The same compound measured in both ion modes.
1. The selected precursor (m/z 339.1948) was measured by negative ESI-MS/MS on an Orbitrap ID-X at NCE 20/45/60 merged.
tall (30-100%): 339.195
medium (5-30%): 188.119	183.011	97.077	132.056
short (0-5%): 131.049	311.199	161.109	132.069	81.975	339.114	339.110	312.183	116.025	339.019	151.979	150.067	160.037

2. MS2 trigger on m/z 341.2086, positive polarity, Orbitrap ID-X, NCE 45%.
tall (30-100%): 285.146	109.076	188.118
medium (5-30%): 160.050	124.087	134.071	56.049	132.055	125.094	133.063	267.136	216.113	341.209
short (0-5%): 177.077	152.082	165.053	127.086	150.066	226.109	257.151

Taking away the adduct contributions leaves 340.2021 from 339.1948 as [M-H]-, 340.2013 from 341.2086 as [M+H]+.
Question: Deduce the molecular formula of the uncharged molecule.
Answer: C18H24N6O
Question: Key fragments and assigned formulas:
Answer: from the [M-H]- precursor, 311.199 C17H23N6-, 188.119 C11H14N3-, 132.056 C7H6N3-, 131.049 C7H5N3-, 97.077 C5H9N2-
Question: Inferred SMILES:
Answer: CCC(C)n1ncc2c(C(=O)Nc3c(C)nn(C)c3C)cc(C)nc21
Question: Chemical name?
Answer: 1-(butan-2-yl)-6-methyl-N-(1,3,5-trimethyl-1H-pyrazol-4-yl)-1H-pyrazolo[3,4-b]pyridine-4-carboxamide
